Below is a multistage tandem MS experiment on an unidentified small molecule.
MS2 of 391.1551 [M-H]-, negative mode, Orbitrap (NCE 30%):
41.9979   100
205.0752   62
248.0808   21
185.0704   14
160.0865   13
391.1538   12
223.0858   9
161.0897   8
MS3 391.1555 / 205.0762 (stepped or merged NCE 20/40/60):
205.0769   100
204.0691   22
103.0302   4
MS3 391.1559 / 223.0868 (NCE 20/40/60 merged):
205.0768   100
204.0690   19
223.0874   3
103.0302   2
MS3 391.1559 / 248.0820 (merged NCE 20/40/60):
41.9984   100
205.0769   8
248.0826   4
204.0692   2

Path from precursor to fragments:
C25H19N4O-, minus C11H10N2O gives C14H9N2-
C25H19N4O-, minus C10H9N gives C15H10N3O-
{"formula": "C25H20N4O", "class": "Organoheterocyclic compounds > Quinolines and derivatives > Quinoline carboxamides", "smiles": "O=C(NCCc1c[nH]c2ccccc12)c1cc(-c2cccnc2)nc2ccccc12"}
